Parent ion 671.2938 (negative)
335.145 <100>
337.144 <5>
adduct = [2M-H]-
formula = C17H24N2O3S
rdbe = 7
instrument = Bruker timsTOF Pro 2
collision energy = 20 eV
ccs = 255.9
